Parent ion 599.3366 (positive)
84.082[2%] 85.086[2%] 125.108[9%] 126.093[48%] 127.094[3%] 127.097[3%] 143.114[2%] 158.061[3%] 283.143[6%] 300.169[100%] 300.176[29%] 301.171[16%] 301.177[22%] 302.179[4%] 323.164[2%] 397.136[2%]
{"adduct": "[2M+H]+", "neutral_mass": "299.1634", "formula": "C17H21N3O2", "groups": "amide; lactam; nitrile; benzene ring", "smiles": "O=C1CCC(NC(=O)Cc2ccccc2CC#N)C(C)(C)N1", "instrument": "Bruker timsTOF Pro 2", "collision_energy": "20/40/60 eV combined", "ccs": "240.5"}
